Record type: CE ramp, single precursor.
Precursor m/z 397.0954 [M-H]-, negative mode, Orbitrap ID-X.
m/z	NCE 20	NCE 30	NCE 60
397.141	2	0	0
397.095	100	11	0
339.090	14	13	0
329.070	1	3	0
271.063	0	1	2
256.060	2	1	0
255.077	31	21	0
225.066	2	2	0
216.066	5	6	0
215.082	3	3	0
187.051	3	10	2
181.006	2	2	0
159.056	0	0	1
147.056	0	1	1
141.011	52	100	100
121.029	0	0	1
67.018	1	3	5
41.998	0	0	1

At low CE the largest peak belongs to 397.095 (C21H18ClN2O4-); by high CE, 141.011 (C7H6ClO-) is largest.
Q: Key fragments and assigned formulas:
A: 339.090 C19H16ClN2O2-, 255.077 C14H11N2O3-, 141.011 C7H6ClO-
Q: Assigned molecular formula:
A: C21H19ClN2O4
Q: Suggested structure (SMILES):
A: Cc1ccc(NC(=O)c2ccco2)cc1NC(=O)COc1ccc(Cl)cc1C
